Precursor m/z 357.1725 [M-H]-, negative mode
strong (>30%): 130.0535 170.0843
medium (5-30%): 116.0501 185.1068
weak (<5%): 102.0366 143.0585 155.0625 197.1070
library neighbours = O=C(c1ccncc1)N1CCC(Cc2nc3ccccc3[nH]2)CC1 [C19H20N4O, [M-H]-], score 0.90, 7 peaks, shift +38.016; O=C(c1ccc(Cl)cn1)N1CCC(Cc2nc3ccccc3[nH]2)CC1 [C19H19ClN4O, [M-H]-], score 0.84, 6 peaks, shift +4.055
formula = C22H22N4O
smiles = c1(C#N)ccc(C(=O)N2CCC(Cc3nc4ccccc4[nH]3)CC2)c(C)c1
instrument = Bruker timsTOF Pro 2
collision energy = 60 eV
ccs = 191.6
